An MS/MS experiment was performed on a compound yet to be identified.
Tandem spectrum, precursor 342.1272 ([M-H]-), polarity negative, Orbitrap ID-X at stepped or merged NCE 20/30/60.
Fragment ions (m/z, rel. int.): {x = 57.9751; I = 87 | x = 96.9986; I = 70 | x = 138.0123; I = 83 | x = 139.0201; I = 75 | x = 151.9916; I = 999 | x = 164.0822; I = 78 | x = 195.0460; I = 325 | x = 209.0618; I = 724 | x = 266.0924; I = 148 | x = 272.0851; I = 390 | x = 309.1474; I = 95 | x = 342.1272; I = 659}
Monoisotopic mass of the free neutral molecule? 343.1354
What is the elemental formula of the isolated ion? C18H20N3O2S-
Fragment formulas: 272.0851 C14H14N3OS-, 151.9916 C5H2N3OS-, 138.0123 C5H4N3S-
Annotation, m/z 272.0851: C14H14N3OS-
Precursor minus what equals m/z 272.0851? C4H6O
Elemental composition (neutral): C18H21N3O2S
Rings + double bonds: 10
Anyone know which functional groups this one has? amide, ketone, thioether, benzene ring
Propose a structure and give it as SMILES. Cc1ccc(C(=O)CSc2ccc(NC(=O)C(C)C)nn2)c(C)c1
